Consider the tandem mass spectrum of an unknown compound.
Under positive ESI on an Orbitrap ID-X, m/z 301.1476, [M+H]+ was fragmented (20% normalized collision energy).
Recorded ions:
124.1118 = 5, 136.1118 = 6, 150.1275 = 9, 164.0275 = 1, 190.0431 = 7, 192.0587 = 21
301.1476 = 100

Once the [M+H]+ adduct is accounted for, M = 301.1476 - 1.0073 = 300.1403 Da.
Mass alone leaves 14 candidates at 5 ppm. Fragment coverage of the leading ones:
C15H22ClFN2O -0.5 ppm, 83%
C16H20N4S -1.8 ppm, 100%
C10H19F3N4O3 -2.0 ppm, 70%
C11H23F2N2O3P -3.7 ppm, 57%
Selected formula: C16H20N4S (error -1.8 ppm, RDBE 9).
Taking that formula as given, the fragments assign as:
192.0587 C9H10N3S+, loss of C7H11N
190.0431 C9H8N3S+, loss of C7H13N
150.1275 C10H16N+, loss of C6H5N3S
136.1118 C9H14N+, loss of C7H7N3S
124.1118 C8H14N+, loss of C8H7N3S
Which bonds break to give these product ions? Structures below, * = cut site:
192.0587 *C1CN(c2ncnc3sccc23)C1
190.0431 *C1CN(c2ncnc3sccc23)C1
150.1275 *CC(C*)N1CC2CCCC2C1
124.1118 *C(*)N1CC2CCCC2C1
Verdict: 3-{octahydrocyclopenta[c]pyrrol-2-yl}-1-{thieno[2,3-d]pyrimidin-4-yl}azetidine, formula C16H20N4S, SMILES c1nc(N2CC(N3CC4CCCC4C3)C2)c2ccsc2n1.
Mirror-image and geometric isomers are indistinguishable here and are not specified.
